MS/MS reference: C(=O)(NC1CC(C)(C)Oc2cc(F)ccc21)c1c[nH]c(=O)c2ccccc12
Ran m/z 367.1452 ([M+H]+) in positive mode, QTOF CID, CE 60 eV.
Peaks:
(77.0398 28)
(89.0393 367)
(91.0544 33)
(101.0391 89)
(109.0450 70)
(116.0500 243)
(117.0344 83)
(125.0402 116)
(128.0502 1000)
(144.0451 529)
(146.0608 110)
(151.0560 27)
(153.0447 62)
(171.0565 34)
(172.0398 679)
(189.0664 137)
